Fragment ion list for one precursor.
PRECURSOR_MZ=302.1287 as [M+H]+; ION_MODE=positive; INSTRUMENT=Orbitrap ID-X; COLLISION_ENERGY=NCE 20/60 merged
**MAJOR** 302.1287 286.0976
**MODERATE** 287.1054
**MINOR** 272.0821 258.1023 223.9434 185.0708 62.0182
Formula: C19H15N3O
Smiles: c1ccc2c(c1)N(C)C1=C3N=c4ccccc4=C3CCN1C2=O
Name: Dehydroevodiamine
Main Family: Rutaceae
